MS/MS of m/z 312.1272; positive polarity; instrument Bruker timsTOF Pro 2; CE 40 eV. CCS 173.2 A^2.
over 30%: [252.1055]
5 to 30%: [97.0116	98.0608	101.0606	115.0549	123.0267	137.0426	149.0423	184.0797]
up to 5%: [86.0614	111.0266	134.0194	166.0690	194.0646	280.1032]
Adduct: [M+H]+
Formula: C15H21NO4S
Groups: ester, amide, alcohol, methoxy, pyrrolidine, thiophene
Smiles: COC(=O)CCCC(=O)N1CC(CO)C(c2ccsc2)C1
